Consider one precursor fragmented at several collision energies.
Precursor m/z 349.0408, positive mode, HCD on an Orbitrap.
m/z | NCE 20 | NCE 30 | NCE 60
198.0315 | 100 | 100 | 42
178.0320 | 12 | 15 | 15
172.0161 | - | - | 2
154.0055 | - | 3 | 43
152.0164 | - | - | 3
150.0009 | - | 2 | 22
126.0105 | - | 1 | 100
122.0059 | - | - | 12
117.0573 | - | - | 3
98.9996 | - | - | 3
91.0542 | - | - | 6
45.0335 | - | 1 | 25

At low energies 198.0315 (C9H9ClNO2+) dominates the spectrum; 126.0105 (C6H5ClN+) does so at high energies.
Question: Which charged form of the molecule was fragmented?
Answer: [M+H]+
Question: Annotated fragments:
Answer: 198.0315 C9H9ClNO2+, 178.0320 C9H8NOS+, 154.0055 C7H5ClNO+, 150.0009 C7H4NOS+, 126.0105 C6H5ClN+, 122.0059 C6H4NS+, 45.0335 C2H5O+
Question: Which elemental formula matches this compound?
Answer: C16H13ClN2O3S
Question: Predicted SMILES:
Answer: O=C(Nc1ccc(Cl)cc1)OCCSc1nc2ccccc2o1
